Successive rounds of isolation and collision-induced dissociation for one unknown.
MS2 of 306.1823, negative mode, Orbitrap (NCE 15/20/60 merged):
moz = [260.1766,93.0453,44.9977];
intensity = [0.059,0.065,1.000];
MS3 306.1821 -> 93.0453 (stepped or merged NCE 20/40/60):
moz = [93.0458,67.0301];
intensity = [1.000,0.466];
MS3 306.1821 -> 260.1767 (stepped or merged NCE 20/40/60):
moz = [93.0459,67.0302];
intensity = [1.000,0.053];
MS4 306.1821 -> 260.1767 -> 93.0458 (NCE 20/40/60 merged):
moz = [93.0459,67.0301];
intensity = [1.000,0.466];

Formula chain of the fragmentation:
C16H24N3O3- -(C11H19NO3)-> C5H5N2-
C16H24N3O3- -(CH2O2)-> C15H22N3O- -(C10H17NO)-> C5H5N2-
{"adduct": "[M+HCOO]-", "formula": "C15H23N3O", "smiles": "CCC(NC(=O)Cc1cncnc1)C1CCCCC1", "name": "N-(1-cyclohexylpropyl)-2-(pyrimidin-5-yl)acetamide"}
